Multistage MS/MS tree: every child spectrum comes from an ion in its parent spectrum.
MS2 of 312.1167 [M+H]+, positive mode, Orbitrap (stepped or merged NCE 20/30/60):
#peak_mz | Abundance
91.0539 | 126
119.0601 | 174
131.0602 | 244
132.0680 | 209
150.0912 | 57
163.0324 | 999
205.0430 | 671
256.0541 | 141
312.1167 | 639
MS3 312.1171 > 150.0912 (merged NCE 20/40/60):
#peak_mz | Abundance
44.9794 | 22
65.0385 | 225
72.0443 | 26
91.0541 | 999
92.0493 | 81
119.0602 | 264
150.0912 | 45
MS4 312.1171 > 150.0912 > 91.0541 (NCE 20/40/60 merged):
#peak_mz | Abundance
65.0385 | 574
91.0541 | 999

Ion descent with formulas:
C17H18N3OS+ -(C8H6N2S)-> C9H12NO+ -(C2H5NO)-> C7H7+
Question: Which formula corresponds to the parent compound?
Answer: C17H17N3OS
Question: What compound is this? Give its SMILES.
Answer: O=C(CSCc1nc2ccccc2[nH]1)NCc1ccccc1
Question: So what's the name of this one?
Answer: 2-[(1H-benzimidazol-2-ylmethyl)sulfanyl]-N-benzylacetamide
